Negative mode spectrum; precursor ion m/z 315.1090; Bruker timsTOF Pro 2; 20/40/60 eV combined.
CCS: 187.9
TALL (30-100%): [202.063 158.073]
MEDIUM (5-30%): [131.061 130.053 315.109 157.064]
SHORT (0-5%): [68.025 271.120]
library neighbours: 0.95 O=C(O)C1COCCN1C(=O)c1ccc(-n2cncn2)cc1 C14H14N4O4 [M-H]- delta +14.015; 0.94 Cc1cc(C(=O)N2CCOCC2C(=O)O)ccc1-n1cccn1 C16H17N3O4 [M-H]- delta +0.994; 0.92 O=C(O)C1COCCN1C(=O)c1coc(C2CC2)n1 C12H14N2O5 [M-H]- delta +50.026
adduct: [M-H]-
formula: C15H16N4O4
groups: carboxylic acid, amide, benzene ring, morpholine
smiles: Cc1cc(-n2cncn2)ccc1C(=O)N1CCOCC1C(=O)O
